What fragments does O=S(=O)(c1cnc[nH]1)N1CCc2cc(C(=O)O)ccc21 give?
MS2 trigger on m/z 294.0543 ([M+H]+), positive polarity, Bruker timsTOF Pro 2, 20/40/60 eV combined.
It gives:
peak(91.0548, 7)
peak(116.0502, 5)
peak(117.0577, 4)
peak(118.0658, 48)
peak(144.0453, 16)
peak(146.0607, 6)
peak(162.0556, 25)
peak(163.0635, 100)
peak(250.0650, 2)
peak(276.0441, 4)
peak(294.0546, 2)
Ion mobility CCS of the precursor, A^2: 169.6
